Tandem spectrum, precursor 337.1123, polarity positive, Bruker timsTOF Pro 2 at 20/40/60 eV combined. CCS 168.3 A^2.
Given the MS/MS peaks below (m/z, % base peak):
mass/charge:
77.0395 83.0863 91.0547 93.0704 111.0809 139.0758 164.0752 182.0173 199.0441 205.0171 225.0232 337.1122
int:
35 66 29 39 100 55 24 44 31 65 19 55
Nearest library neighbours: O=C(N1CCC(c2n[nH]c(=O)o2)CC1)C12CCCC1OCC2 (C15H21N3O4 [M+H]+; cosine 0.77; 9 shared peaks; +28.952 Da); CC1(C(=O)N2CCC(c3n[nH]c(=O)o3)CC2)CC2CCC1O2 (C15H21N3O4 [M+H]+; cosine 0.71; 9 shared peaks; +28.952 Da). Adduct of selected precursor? [M+H]+. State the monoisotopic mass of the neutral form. 336.1041. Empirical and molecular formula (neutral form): C17H18ClFN2O2. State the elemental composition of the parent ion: C17H19ClFN2O2+. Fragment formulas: 199.0441 C9H9ClFN2+; 111.0809 C7H11O+; 93.0704 C7H9+; 91.0547 C7H7+; 83.0863 C6H11+. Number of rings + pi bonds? 9. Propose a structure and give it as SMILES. Fc1cccc(Cl)c1CCc1noc(C23CCCC2OCC3)n1.
